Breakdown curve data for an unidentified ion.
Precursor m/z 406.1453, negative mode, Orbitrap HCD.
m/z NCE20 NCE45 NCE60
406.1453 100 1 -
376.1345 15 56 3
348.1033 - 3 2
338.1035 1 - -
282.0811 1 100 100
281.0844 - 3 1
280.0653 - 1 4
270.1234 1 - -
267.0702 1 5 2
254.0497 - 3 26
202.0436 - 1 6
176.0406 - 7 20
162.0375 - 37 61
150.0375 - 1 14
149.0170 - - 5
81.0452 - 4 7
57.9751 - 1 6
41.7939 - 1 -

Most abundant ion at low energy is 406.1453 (C20H20N7OS-); at high energy it is 282.0811 (C14H12N5S-).
1. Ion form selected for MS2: [M-H]-
2. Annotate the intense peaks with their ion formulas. 376.1345 C19H18N7S-; 282.0811 C14H12N5S-; 254.0497 C12H8N5S-
3. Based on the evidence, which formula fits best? C20H21N7OS
4. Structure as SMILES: Cn1cc(C(CO)Nc2nc(-c3cnccn3)nc3sc4c(c23)CCCC4)cn1
